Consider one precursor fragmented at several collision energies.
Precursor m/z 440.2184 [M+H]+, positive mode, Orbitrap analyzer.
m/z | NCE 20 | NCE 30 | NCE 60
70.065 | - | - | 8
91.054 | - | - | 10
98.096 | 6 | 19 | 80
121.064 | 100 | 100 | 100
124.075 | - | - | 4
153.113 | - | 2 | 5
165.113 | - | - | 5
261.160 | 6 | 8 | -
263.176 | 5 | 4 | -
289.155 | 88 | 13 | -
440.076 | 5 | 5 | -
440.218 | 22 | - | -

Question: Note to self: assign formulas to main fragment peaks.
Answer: 289.155 C16H21N2O3+; 121.064 C8H9O+; 98.096 C6H12N+
Question: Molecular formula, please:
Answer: C24H29N3O5
Question: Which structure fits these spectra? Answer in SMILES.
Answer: COc1cccc(CNC(=O)C2(C)CCCN(C(=O)Nc3ccc4c(c3)OCCO4)C2)c1
Question: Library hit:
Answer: N1-(2,3-DIHYDRO-1,4-BENZODIOXIN-6-YL)-N3-[(3-METHOXYPHENYL)METHYL]-3-METHYLPIPERIDINE-1,3-DICARBOXAMIDE
